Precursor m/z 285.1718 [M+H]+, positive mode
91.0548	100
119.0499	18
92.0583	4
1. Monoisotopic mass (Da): 284.1637
2. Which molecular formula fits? C16H20N4O
3. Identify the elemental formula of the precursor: C16H21N4O+
4. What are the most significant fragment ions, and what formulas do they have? 119.0499 C8H7O+; 91.0548 C7H7+
5. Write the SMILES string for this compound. Cc1ccccc1C(=O)N1CCCC(c2nncn2C)C1
6. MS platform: Bruker timsTOF Pro 2
7. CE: 60 eV
8. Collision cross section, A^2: 163.5
